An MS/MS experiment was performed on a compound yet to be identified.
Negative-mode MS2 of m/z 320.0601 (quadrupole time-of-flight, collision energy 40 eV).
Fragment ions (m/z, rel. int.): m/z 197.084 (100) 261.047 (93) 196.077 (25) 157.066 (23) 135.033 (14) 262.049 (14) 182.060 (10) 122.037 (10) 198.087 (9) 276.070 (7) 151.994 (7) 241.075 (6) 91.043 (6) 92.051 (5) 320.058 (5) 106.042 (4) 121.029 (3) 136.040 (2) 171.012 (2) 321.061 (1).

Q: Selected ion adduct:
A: [M-H]-
Q: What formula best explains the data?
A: C15H15NO5S
Q: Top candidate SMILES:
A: COc1ccc(S(=O)(=O)Nc2ccc(C(=O)O)cc2)c(C)c1
